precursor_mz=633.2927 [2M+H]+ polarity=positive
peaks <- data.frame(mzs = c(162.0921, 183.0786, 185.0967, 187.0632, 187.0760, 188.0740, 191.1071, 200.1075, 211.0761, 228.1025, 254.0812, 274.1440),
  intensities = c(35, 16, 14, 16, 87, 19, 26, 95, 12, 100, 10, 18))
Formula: C17H20N2O4
Rdbe: 9
Groups: ester; urea; benzene ring
Smiles: C=CCOc1ccc(C2NC(=O)NC(C)=C2C(=O)OCC)cc1
Instrument: Bruker timsTOF Pro 2
Collision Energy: 60 eV
Ccs: 259.4
